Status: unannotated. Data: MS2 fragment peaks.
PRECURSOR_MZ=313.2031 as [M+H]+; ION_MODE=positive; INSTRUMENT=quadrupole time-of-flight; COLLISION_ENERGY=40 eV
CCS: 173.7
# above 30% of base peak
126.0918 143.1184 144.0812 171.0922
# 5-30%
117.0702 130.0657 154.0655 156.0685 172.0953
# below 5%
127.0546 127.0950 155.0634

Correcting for [M+H]+, the parent compound comes out at 313.2031 - 1.0073 = 312.1958 Da.
10 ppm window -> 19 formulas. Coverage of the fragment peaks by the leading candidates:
C18H24N4O +2.6 ppm, 94%
C8H22F2N10O +3.9 ppm, 91%
C10H28N6O3S +4.7 ppm, 49%
Selected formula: C18H24N4O (error +2.6 ppm, RDBE 9).
MS2 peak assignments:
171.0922 C11H11N2+, loss of C7H14N2O
156.0685 C10H8N2+, loss of C8H17N2O
154.0655 C11H8N+, loss of C7H17N3O
143.1184 C7H15N2O+, loss of C11H10N2
126.0918 C7H12NO+, loss of C11H13N3
Parts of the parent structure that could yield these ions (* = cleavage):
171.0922 *Cc1cn[nH]c1-c1cccc(C)c1
156.0685 *c1cn[nH]c1-c1cccc(C)c1
143.1184 *N1CCCC(CC(N)=O)C1
With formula C18H24N4O, the structure that explains the spectrum is O=C(N)CC1CCCN(Cc2cn[nH]c2-c2cccc(C)c2)C1.
